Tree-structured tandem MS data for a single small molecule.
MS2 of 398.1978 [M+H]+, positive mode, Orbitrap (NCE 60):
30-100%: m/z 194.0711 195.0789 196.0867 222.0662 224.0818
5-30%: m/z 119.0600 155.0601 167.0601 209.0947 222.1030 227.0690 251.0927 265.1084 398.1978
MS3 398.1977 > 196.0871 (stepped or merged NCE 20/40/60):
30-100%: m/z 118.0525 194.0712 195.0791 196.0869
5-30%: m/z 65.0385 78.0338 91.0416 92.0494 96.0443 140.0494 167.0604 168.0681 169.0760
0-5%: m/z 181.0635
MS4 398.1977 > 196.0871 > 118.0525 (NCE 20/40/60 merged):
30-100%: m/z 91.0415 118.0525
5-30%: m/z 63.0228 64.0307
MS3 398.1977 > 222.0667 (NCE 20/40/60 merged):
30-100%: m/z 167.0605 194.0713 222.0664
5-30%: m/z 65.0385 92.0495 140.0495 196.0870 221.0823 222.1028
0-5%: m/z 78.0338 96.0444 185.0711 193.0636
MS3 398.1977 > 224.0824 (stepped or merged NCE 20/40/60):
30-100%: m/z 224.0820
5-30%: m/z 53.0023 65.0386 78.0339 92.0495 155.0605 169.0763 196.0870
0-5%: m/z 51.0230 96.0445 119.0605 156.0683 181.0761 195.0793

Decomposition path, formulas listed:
C24H24N5O+ -(C12H14N2O)-> C12H10N3+ -(C5H4N)-> C7H6N2+
C24H24N5O+ -(C11H16N2)-> C13H8N3O+
C24H24N5O+ -(C11H14N2)-> C13H10N3O+
{"formula": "C24H23N5O", "smiles": "c1cc(-n2cnc3ccccc32)ncc1C(=O)N1CCN(c2ccccc2C)CC1"}
